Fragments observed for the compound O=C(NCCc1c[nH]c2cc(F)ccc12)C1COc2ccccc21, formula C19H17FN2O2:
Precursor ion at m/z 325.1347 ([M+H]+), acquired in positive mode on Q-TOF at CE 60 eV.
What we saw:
91.055 , 50 C7H7+; 109.045 , 18 C7H6F+; 115.054 , 98 C9H7+; 119.050 , 6; 133.045 , 24 C9H6F+; 134.053 , 7; 135.057 , 57; 142.065 , 22 C10H8N+; 145.045 , 19 C10H6F+; 146.043 , 18; 161.064 , 72 C10H8FN+; 162.072 , 100 C10H9FN+
Ion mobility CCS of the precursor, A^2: 173.1
